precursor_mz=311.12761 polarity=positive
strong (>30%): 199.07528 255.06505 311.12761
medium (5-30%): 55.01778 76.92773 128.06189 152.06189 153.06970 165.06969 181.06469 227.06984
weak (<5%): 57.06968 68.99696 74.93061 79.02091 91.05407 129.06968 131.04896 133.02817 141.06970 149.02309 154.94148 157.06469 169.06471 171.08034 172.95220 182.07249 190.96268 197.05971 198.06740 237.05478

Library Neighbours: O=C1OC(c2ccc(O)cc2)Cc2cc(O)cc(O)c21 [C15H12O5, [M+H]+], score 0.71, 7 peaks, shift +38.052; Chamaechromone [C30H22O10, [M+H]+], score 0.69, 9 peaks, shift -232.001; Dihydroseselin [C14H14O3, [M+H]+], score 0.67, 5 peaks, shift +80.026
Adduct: [M+H]+
Neutral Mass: 310.1205
Formula: C19H18O4
Fragments: 255.06505 C15H11O4+; 227.06984 C14H11O3+; 133.02817 C8H5O2+; 131.04896 C9H7O+; 55.01778 C3H3O+
Diagnostic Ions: 57.06968 = butyl cation
Name: 3-(4-butoxyphenyl)-7-hydroxychromen-2-one
Smiles: CCCCOc1ccc(-c2cc3ccc(O)cc3oc2=O)cc1
Instrument: Orbitrap ID-X, MSn scans merged into one pseudo-MS2
Collision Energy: stepped or merged NCE 20/30/40/60
